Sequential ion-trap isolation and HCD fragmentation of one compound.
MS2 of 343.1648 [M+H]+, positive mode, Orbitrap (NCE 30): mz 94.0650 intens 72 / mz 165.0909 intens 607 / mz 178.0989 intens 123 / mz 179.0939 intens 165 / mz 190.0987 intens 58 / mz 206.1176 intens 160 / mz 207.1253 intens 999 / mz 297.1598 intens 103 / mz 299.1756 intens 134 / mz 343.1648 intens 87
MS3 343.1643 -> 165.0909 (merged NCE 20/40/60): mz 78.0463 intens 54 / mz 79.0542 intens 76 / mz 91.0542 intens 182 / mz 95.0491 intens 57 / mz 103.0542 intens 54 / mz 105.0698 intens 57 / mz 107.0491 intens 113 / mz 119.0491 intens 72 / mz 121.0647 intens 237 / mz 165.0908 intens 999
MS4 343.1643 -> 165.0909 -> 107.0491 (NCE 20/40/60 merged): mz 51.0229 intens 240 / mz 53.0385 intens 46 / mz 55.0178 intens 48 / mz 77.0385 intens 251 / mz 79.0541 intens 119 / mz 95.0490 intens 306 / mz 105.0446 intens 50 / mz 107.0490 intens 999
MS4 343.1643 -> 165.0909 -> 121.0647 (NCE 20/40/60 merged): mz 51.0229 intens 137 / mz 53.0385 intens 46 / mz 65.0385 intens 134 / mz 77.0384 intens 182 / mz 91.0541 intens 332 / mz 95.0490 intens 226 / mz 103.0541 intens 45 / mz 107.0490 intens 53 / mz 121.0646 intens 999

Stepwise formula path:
C19H23N2O4+ -(C9H10N2O2)-> C10H13O2+ -(C3H6O)-> C7H7O+
C19H23N2O4+ -(C9H10N2O2)-> C10H13O2+ -(C2H4O)-> C8H9O+
formula: C19H22N2O4
smiles: c1ncccc1C(C(=O)O)N1CCc2cc(OC)c(OC)cc2CC1
